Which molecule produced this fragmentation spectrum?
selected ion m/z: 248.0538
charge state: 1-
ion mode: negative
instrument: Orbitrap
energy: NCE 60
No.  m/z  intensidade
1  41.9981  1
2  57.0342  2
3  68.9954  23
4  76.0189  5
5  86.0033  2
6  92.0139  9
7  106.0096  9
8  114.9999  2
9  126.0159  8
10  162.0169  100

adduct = [M-H]-
formula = C10H10F3NO3
groups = carboxylic acid, pyridine, trifluoromethyl
smiles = CC(C)Oc1nc(C(F)(F)F)ccc1C(=O)O
